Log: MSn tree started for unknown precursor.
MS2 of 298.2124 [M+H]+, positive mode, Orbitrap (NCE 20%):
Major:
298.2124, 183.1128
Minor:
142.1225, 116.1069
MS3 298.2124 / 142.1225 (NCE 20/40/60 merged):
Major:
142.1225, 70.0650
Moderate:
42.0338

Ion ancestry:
C15H28N3O3+, minus C7H12N2O2 gives C8H16NO+
Q: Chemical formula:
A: C15H27N3O3
Q: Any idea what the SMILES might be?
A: C1COCC(C)(C)N1CCNC(=O)C1CCN(C)C(=O)C1
